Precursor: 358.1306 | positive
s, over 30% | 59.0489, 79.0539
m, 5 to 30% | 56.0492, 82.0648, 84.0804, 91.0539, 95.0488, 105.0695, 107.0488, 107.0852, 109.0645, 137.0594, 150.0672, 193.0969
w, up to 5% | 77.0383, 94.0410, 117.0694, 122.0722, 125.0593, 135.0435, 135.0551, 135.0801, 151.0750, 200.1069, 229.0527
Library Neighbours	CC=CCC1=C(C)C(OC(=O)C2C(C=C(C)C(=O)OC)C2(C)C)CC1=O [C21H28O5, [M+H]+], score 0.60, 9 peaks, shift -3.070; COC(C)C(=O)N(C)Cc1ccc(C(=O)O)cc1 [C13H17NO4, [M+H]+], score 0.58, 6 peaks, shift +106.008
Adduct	[M+H]+
Candidate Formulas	C11H24ClN5O4S (-1.2 ppm), C10H22ClFN7O2P (-3.3 ppm), C16H23NO6S (-3.6 ppm); 37 CHNOPSFCl formulas within 5 ppm
Formula	C16H23NO6S
Smiles	COCCOc1ccc(S(=O)(=O)N2CCCC(C(=O)O)C2)cc1C
Instrument	Orbitrap ID-X
Collision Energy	NCE 60
